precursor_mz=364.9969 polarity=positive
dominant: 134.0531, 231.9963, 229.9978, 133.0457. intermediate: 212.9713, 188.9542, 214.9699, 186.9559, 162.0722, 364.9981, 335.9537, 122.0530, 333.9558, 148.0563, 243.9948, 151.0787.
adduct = [M+H]+
formula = C12H14BrFN2O3S
fragments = 229.9978 C9H10BrFN+, 134.0531 C9H7F+, 133.0457 C9H6F+
smiles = C(=O)(CS(=O)(=O)NC)NC1CC1c1ccc(Br)c(F)c1
instrument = Bruker timsTOF Pro 2
collision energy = stepped 20/40/60 eV
ccs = 172.2
